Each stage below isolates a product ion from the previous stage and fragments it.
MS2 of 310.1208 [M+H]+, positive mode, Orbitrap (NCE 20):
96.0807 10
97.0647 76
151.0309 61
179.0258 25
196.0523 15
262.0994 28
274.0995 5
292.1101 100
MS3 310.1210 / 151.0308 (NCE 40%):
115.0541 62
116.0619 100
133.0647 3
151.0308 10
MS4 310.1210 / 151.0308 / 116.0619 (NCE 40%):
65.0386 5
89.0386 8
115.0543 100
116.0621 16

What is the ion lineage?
C16H21ClNO3+, minus C7H13NO3 gives C9H8Cl+, minus Cl gives C9H8+
Formula: C16H20ClNO3
Smiles: O=C(NCC1(O)CCOCC1)C1(c2ccc(Cl)cc2)CC1
